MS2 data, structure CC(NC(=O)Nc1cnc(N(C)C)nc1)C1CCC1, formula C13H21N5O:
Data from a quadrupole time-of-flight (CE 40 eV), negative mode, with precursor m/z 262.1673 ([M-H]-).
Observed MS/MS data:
- 121.052 / 7
- 122.059 / 100
- 137.083 / 26
Collision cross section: 171.7
